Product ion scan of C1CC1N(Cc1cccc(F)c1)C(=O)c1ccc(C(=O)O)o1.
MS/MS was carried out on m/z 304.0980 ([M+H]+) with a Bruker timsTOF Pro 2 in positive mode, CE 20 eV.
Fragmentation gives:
n;Peak m/z;relative abundance;Annotation
1;109.0452;999;C7H6F+
2;125.0238;50;C6H5O3+
3;139.0031;110;C6H3O4+
4;149.0762;34;C10H10F+
5;203.0516;41;C12H8FO2+
6;221.0616;49;
7;304.0970;50;C16H15FNO4+
Collision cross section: 167.2
